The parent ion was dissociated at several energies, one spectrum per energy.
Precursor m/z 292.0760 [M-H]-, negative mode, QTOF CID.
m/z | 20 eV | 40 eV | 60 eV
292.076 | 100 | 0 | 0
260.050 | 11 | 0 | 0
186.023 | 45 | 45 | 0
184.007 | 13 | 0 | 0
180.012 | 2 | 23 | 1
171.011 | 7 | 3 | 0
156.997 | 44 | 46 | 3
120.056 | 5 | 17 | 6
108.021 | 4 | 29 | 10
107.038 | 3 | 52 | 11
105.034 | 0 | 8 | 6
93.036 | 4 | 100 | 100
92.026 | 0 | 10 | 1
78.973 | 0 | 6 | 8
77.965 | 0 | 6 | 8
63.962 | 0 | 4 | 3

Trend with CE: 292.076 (C13H14N3O3S-) dominant early, 93.036 (C6H5O-) dominant late.
Which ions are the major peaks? 260.050 C12H10N3O2S-, 186.023 C7H8NO3S-, 184.007 C7H6NO3S-, 180.012 C8H6NO2S-, 156.997 C6H5O3S-, 120.056 C6H6N3-, 93.036 C6H5O-. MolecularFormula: C13H15N3O3S. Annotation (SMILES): COc1ccccc1S(=O)(=O)N1CC(c2cc[nH]n2)C1.
